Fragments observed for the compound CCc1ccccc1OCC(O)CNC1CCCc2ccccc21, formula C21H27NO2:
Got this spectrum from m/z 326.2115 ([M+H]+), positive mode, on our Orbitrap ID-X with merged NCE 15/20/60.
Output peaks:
56.0493 Th / 4 <C3H6N+>
74.0598 Th / 3 <C3H8NO+>
91.0539 Th / 21 <C7H7+>
105.0696 Th / 3 <C8H9+>
116.0618 Th / 3 <C9H8+>
129.0696 Th / 5 <C10H9+>
131.0853 Th / 100 <C10H11+>
135.0803 Th / 2 <C9H11O+>
161.0960 Th / 3 <C11H13O+>
196.1333 Th / 59 <C11H18NO2+>
326.2115 Th / 4 <C21H28NO2+>
